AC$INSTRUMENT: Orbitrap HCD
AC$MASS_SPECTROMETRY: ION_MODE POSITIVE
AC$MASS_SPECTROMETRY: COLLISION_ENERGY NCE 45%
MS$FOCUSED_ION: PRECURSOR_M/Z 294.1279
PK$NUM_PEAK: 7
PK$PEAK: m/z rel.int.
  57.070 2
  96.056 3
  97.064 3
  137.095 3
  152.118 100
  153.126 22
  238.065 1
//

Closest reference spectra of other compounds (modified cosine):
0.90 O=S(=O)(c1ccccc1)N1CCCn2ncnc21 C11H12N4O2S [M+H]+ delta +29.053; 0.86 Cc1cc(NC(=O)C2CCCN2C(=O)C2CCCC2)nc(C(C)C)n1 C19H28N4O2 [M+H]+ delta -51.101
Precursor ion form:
[M+H]+
neutral_monoisotopic_mass:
293.1198
Elemental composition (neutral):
C14H19N3O2S
Inferred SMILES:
c1cccc(S(=O)(=O)Nc2cc(C(C)(C)C)nn2C)c1
